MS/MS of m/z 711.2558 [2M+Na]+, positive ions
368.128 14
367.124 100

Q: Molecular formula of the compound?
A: C19H18F2N2O2
Q: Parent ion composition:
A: C38H36F4N4NaO4+
Q: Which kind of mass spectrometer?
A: Bruker timsTOF Pro 2
Q: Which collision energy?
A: 20 eV
Q: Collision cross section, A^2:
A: 266.2
